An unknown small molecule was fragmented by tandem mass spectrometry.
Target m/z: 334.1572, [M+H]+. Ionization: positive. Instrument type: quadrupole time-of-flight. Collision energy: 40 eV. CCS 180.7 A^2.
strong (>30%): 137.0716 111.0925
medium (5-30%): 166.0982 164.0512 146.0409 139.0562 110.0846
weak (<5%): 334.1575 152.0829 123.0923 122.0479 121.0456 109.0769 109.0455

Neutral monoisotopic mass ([M+H]+): 334.1572 - 1.0073 = 333.1499 Da
Formula: C17H20FN3O3, +3.2 ppm, RDBE 9 (one of 48 candidates at 10 ppm).
Major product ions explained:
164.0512 C9H7FNO+, loss of C8H14N2O2
146.0409 C9H5FN+, loss of C8H16N2O3
139.0562 C8H8FO+, loss of C9H13N3O2
111.0925 C6H11N2+, loss of C11H10FNO3
110.0846 C6H10N2+, loss of C11H11FNO3
The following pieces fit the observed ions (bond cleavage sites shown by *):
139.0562 *C(=O)C(*)c1ccc(F)cc1
111.0925 *c1c(C)nn(C)c1C
110.0846 *c1c(C)nn(C)c1C
Hence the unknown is COC(=O)C(CNC(=O)c1c(C)nn(C)c1C)c1ccc(F)cc1, corresponding to C17H20FN3O3.
